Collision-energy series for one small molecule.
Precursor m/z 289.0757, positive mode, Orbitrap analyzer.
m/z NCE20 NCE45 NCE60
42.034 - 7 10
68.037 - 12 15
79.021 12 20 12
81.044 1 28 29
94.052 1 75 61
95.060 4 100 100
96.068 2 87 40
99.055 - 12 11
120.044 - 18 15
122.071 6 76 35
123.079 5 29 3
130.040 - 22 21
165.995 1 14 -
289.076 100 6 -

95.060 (C5H7N2+) becomes the base peak at high energy, while 289.076 (C13H13N4O2S+) holds that role at low energy.
Adduct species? [M+H]+
Which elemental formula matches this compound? C13H12N4O2S
Which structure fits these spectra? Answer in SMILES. C1Cn2nccc2CN1S(=O)(=O)c1ccc(C#N)cc1
